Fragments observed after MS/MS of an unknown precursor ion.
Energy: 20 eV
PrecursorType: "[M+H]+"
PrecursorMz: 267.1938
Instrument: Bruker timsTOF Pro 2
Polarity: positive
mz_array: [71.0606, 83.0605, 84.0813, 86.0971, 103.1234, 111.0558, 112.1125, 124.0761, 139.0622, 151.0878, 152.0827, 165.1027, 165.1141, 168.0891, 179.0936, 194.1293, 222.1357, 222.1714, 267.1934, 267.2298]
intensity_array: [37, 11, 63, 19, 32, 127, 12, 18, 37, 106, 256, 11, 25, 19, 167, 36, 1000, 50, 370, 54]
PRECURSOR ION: C12H23N6O+
FORMULA: C12H22N6O
GROUPS: amide; primary amine; tertiary amine
SMILES: CN(C)C(CNC(=O)c1cn(CCN)nn1)C1CC1
